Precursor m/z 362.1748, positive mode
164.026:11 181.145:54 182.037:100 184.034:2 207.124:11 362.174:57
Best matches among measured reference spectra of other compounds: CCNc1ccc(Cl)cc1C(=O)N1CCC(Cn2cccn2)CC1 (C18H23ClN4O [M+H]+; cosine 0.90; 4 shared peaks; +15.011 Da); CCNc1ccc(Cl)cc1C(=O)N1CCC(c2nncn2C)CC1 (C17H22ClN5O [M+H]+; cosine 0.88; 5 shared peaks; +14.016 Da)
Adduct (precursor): [M+H]+
Candidate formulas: C18H24ClN5O (+1.6 ppm), C14H29ClFNO6 (+2.2 ppm), C11H27N3O10 (-5.9 ppm), C15H24FN3O6 (+7.2 ppm), C10H25F2N7O3S (-9.0 ppm); 61 CHNOPSFCl formulas within 10 ppm
Deduce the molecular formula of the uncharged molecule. C18H24ClN5O
Proposed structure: CCNc1ccc(Cl)cc1C(=O)N1CCC(c2n[nH]c(CC)n2)CC1
Instrument: Bruker timsTOF Pro 2
Which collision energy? 20 eV
CCS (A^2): 182.9
